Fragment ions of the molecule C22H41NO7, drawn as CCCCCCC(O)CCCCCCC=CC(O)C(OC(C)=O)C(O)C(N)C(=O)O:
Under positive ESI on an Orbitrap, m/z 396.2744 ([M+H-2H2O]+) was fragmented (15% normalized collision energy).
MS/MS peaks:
60.0442 26 C2H6NO+
102.0546 41 C4H8NO2+
124.0389 17 C6H6NO2+
146.0446 53 C5H8NO4+
257.2266 59
261.2211 33 C18H29O+
273.2217 30 C19H29O+
290.2483 30 C19H32NO+
292.2635 23 C19H34NO+
301.2167 77 C20H29O2+
318.2433 49 C20H32NO2+
319.2271 86 C20H31O3+
332.2589 27 C21H34NO2+
334.2739 23 C21H36NO2+
336.2537 100 C20H34NO3+
350.2690 27 C21H36NO3+
354.2639 23 C20H36NO4+
360.2536 32 C22H34NO3+
378.2641 87 C22H36NO4+
396.2740 56 C22H38NO5+
